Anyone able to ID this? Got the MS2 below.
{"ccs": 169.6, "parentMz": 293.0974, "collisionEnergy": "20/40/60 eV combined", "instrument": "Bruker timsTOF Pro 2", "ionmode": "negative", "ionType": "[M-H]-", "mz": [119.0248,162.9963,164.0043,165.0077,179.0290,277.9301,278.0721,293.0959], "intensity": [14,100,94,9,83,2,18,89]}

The [M-H]- assignment implies a neutral mass of 293.0974 + 1.0073 = 294.1047 Da.
Q: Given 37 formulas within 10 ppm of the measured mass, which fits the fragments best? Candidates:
C8H17F3N2O6 +2.7 ppm, 92%
C14H18N2O3S +2.9 ppm, 97%
C13H20ClFO4 +4.3 ppm, 66%
C12H20FO5P +4.9 ppm, 66%
C11H16F2N2O5 +6.6 ppm, 69%
Looks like C14H18N2O3S is the answer: fragments fit, +2.9 ppm, RDBE 7.
Fragment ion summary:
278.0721 C13H14N2O3S-, loss of a methyl radical (CH3)
179.0290 C8H7N2OS-, loss of C6H10O2
164.0043 C7H4N2OS-, loss of C7H13O2
162.9963 C7H3N2OS-, loss of C7H14O2
Substructures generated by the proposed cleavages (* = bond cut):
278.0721 *Oc1ccc2nc(SCCC3OCCCO3)[nH]c2c1
179.0290 *Sc1nc2ccc(OC)cc2[nH]1
164.0043 *Oc1ccc2nc(S*)[nH]c2c1
162.9963 *Oc1ccc2nc(S*)[nH]c2c1
The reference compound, C(CSc1nc2ccc(OC)cc2[nH]1)C1OCCCO1, has the formula C14H18N2O3S.
